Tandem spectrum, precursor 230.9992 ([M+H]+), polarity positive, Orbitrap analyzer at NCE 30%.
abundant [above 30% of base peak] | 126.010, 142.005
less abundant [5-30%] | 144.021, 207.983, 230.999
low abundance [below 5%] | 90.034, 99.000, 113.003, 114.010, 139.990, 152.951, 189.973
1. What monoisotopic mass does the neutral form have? 229.9917
2. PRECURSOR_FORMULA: C8H8ClN2O2S+
3. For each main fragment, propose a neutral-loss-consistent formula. 126.010 C6H5ClN+
4. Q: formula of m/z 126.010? C6H5ClN+
5. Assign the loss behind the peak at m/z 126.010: C2H3NO2S
6. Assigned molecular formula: C8H7ClN2O2S
7. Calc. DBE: 6
8. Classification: Thiadiazines / Benzothiadiazines
9. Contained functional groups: aniline nitrogen; sulfonamide; benzene ring; aryl chloride
10. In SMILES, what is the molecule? CC1=NS(=O)(=O)c2cc(Cl)ccc2N1
11. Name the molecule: diazoxide
